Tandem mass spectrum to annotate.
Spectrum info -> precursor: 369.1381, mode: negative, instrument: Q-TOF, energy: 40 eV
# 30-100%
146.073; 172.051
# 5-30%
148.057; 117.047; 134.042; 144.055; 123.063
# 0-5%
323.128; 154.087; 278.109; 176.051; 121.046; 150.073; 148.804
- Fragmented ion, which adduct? [M+HCOO]-
- Molecule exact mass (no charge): 324.1386
- MS2 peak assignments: 172.051 C9H6N3O-; 148.057 C9H7FN-; 146.073 C8H8N3-
- State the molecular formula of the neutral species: C18H17FN4O
- DBE: 12
- Groups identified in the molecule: urea; benzene ring; pyridine; imidazole; aryl fluoride
- Best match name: 6-fluoro-N-({imidazo[1,2-a]pyridin-7-yl}methyl)-1,2,3,4-tetrahydroisoquinoline-2-carboxamide
- Deduced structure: O=C(NCc1ccn2ccnc2c1)N1CCc2cc(F)ccc2C1
